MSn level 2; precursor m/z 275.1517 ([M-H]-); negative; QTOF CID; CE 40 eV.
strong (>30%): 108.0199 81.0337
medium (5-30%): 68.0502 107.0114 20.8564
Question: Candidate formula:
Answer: C14H20N4O2
Question: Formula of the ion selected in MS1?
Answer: C14H19N4O2-
Question: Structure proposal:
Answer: CC(C1CC1)n1cc(NC(=O)NC2C3COCC32)cn1
